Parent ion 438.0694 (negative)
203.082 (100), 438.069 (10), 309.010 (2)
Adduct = [M-H]-
Formula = C22H18ClN3O3S
Fragments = 203.082 C11H11N2O2-
Instrument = Orbitrap ID-X
Collision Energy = NCE 20%
